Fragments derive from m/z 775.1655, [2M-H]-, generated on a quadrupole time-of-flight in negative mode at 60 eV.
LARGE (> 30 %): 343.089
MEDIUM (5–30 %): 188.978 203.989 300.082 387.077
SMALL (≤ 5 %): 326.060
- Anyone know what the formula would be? C16H21ClN2O5S
- Formula, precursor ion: C32H41Cl2N4O10S2-
- Proposed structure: Cc1c(C(=O)O)cc(Cl)cc1S(=O)(=O)N1CCCC(CC(N)=O)CC1
